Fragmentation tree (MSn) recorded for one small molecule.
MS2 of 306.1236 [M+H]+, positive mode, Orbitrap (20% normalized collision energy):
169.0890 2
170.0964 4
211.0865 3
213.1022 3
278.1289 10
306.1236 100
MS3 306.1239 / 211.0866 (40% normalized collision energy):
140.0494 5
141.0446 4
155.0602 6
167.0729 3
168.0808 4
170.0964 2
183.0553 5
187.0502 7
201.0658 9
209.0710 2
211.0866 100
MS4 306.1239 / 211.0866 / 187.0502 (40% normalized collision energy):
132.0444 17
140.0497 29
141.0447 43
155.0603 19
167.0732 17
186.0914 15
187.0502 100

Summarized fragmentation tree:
C18H16N3O2+, minus C5H5NO gives C13H11N2O+
{"formula": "C18H15N3O2", "smiles": "O=C(NN=Cc1ccoc1)c1cc(C2CC2)nc2ccccc12"}
